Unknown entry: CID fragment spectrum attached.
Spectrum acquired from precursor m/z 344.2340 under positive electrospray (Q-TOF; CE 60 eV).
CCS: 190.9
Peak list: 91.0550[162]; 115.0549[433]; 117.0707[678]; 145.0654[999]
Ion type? [M+H]+. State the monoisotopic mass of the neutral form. 343.2260. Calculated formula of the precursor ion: C20H30N3O2+. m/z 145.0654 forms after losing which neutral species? C10H21N3O. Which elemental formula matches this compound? C20H29N3O2. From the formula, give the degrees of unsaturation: 8. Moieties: amide; urea; benzene ring; piperidine. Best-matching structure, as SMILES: CC(C)(C)NC(=O)N1CCC(NC(=O)c2ccc3c(c2)CCC3)CC1.
